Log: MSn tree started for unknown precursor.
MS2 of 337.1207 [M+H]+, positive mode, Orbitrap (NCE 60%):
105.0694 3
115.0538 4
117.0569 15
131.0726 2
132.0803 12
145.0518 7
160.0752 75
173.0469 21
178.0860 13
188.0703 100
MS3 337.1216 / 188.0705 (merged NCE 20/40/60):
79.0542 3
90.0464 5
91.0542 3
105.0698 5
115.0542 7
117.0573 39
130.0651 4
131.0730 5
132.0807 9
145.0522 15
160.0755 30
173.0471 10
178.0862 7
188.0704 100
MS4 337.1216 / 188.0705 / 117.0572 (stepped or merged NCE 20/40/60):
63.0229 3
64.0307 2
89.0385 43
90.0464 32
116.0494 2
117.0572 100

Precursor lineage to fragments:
C16H21N2O4S+, minus C5H11NO2S gives C11H10NO2+, minus C3H3O2 gives C8H7N+
Q: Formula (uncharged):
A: C16H20N2O4S
Q: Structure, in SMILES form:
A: CC1(C)C(=O)Nc2ccc(C(=O)N3CCC(S(C)(=O)=O)C3)cc21
